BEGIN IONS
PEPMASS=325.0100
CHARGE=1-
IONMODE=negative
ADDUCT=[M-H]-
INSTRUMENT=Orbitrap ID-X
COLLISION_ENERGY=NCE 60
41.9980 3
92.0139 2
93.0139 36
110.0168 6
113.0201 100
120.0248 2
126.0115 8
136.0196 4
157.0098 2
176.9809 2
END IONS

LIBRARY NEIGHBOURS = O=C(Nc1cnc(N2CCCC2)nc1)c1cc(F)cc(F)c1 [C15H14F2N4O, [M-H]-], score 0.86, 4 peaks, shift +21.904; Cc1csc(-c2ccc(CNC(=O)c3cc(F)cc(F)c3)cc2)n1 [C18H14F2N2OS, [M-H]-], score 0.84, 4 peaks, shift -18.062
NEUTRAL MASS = 326.0173
FORMULA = C13H8F2N2O4S
FRAGMENTS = 113.0201 C6H3F2-; 93.0139 C6H2F-
GROUPS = sulfonamide; benzene ring; furan; aryl fluoride
SMILES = O=S(=O)(Nc1cc(-c2ccoc2)no1)c1ccc(F)cc1F
NAME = 2,4-DIFLUORO-N-[3-(FURAN-3-YL)-1,2-OXAZOL-5-YL]BENZENE-1-SULFONAMIDE
